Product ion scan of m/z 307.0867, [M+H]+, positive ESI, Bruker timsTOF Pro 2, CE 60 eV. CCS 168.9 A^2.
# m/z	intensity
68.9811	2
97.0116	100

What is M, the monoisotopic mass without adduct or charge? 306.0787. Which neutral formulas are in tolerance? C11H21Cl2FO4 (-2.2 ppm), C13H14N4O3S (+2.5 ppm), C7H16F2N4O5S (-5.0 ppm), C13H14F4N2S (-6.4 ppm), C16H16FO3P (-8.8 ppm); 64 CHNOPSFCl formulas within 10 ppm. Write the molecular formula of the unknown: C13H14N4O3S. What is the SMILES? O=C(O)C1CCCN1C(=O)c1cn(Cc2cccs2)nn1.
